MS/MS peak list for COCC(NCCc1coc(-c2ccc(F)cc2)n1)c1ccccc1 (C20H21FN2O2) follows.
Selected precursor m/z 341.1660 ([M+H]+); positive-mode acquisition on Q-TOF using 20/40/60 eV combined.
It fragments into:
{"peakList": [[77.039, 27, "C6H5+"], [103.055, 100, "C8H7+"], [105.070, 33, "C8H9+"], [123.024, 25], [135.081, 96], [164.108, 44], [178.067, 53, "C10H9FNO+"], [341.167, 33, "C20H22FN2O2+"]]}
CCS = 179.0
